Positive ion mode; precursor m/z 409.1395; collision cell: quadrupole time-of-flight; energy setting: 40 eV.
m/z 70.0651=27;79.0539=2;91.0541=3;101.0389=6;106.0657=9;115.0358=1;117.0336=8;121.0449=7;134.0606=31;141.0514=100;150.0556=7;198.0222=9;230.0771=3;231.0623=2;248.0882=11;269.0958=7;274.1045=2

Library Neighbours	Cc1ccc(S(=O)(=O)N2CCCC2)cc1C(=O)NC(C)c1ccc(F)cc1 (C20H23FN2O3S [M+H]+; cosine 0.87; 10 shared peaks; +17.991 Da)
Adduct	[M+H]+
Formula	C20H22F2N2O3S
Fragments	198.0222 C8H8NO3S+; 141.0514 C8H7F2+; 134.0606 C8H8NO+; 117.0336 C8H5O+; 70.0651 C4H8N+
Diagnostic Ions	91.0541 = benzyl/tropylium; 70.0651 = pyrrolinium (proline/pyrrolidine immonium)
Rdbe	10
Smiles	Cc1ccc(S(=O)(=O)N2CCCC2)cc1C(=O)NC(C)c1ccc(F)c(F)c1
